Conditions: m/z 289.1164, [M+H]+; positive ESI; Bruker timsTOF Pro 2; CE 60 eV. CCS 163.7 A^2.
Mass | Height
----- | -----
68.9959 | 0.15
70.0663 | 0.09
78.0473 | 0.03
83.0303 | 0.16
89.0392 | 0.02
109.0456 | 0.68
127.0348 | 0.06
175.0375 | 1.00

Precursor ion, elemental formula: C13H16F3N2O2+. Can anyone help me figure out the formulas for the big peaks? 175.0375 C8H6F3O+, 127.0348 C7H5F2+, 70.0663 C4H8N+. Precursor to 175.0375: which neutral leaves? C5H10N2O. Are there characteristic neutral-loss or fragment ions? 70.0663 = pyrrolinium (proline/pyrrolidine immonium). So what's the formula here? C13H15F3N2O2. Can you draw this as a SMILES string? NC1CCN(C(=O)Cc2ccc(OC(F)(F)F)cc2)C1.
